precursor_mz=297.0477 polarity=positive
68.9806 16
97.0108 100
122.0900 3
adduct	[M+H]+
neutral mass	296.0402
formula	C11H12N4O2S2
fragments	97.0108 C5H5S+; 68.9806 C3HS+
smiles	CC1CC(Sc2nnnn2Cc2cccs2)C(=O)O1
instrument	Bruker timsTOF Pro 2
collision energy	60 eV
ccs	230.1
